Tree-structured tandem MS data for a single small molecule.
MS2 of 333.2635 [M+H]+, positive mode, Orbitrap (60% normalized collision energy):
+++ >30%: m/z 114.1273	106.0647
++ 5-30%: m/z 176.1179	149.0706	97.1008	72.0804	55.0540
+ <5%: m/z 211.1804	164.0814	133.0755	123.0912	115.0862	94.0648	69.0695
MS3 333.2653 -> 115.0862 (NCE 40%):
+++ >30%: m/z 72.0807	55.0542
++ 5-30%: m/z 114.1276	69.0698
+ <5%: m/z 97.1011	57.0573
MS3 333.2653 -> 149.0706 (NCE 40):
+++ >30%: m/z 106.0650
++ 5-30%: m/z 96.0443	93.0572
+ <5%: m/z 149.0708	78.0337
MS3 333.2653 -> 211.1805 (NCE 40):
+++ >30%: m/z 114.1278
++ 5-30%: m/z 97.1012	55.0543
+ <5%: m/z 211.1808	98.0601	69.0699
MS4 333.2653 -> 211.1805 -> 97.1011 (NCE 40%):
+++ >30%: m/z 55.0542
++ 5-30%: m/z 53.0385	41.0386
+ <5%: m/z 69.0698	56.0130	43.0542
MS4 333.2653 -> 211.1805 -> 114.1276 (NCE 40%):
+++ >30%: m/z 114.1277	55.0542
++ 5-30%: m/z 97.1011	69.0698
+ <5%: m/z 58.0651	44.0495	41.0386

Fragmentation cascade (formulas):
C19H33N4O+ -(C14H22N2)-> C5H11N2O+
C19H33N4O+ -(C11H24N2)-> C8H9N2O+
C19H33N4O+ -(C7H10N2)-> C12H23N2O+ -(C5H10N2O)-> C7H13+
C19H33N4O+ -(C7H10N2)-> C12H23N2O+ -(C5H7NO)-> C7H16N+
Neutral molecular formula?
C19H32N4O
Canonical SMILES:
CC1CC(C)CN(C(C)(C)CNC(=O)NCCc2ccccn2)C1
